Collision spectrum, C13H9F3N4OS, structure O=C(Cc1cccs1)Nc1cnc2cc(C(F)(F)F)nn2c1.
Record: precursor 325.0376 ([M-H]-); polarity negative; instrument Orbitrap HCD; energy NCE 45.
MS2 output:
(41.9979 18) = CNO-; (68.9950 3) = CF3-; (94.9951 2) = C5H3S-; (96.0029 2); (97.0108 8) = C5H5S-; (122.9899 14) = C6H3OS-; (132.0429 13) = C6H4N4-; (158.0220 6); (159.0298 100); (160.0114 5); (179.0046 6); (181.0316 9); (187.0221 2); (201.0376 61); (213.0348 2); (214.0115 5); (227.0169 26) = C8H2F3N4O-; (282.0297 6); (325.0356 3) = C13H8F3N4OS-
